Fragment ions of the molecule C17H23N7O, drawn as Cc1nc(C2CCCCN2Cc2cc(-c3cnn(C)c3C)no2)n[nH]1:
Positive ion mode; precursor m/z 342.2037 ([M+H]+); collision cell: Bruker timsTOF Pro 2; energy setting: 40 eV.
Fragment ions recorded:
96.081 ... 54 [C6H10N+]
110.072 ... 6 [C5H8N3+]
122.072 ... 7 [C6H8N3+]
136.087 ... 43 [C7H10N3+]
148.087 ... 21 [C8H10N3+]
150.103 ... 38 [C8H12N3+]
162.103 ... 8 [C9H12N3+]
176.082 ... 12 [C9H10N3O+]
179.129 ... 100 [C9H15N4+]
231.161 ... 20 [C13H19N4+]
245.140 ... 12 [C13H17N4O+]
259.156 ... 11 [C14H19N4O+]
Collision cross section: 189.8
